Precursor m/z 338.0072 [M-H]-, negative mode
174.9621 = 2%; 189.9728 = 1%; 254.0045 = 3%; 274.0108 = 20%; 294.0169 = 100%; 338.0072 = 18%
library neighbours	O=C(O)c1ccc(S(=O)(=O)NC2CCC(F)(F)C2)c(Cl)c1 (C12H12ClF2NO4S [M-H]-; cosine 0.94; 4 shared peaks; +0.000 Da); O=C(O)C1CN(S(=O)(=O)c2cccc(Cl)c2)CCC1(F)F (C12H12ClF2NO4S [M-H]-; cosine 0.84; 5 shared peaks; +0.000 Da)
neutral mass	339.0144
candidate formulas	C12H12ClF2NO4S (+0.3 ppm), C16H6F5NS (+1.1 ppm), C13H8ClF2N5S (-3.6 ppm); 114 CHNOPSFCl formulas within 10 ppm
formula	C12H12ClF2NO4S
groups	carboxylic acid; sulfonamide; benzene ring; aryl chloride
smiles	O=C(O)c1ccc(S(=O)(=O)NC2CCCC2(F)F)c(Cl)c1
instrument	Bruker timsTOF Pro 2
collision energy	20 eV
ccs	171.7
